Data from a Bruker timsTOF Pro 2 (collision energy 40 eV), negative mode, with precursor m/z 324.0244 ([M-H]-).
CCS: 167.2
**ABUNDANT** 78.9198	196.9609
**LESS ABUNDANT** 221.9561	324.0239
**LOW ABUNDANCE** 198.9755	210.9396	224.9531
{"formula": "C14H16BrNO3", "smiles": "O=C(NC1CCCC1O)C1COc2ccc(Br)cc21"}
